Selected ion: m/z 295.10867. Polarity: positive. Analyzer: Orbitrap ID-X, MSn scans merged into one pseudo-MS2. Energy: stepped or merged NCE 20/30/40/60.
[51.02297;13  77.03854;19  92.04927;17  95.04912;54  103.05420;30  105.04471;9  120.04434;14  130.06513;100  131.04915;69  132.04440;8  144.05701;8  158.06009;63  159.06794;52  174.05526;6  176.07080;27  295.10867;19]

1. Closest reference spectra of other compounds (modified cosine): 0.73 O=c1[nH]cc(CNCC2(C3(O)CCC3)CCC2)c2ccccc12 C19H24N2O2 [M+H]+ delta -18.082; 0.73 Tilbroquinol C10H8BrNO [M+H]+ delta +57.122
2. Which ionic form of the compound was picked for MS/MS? [M+H]+
3. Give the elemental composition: C17H14N2O3
4. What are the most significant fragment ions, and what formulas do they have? 176.07080 C10H10NO2+, 159.06794 C10H9NO+, 158.06009 C10H8NO+, 131.04915 C9H7O+, 130.06513 C9H8N+, 103.05420 C8H7+, 95.04912 C6H7O+, 77.03854 C6H5+
5. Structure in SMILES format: O=C(Nc1ccccc1)C12CC1C(=NO)c1ccccc1O2
6. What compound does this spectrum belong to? PHCCC
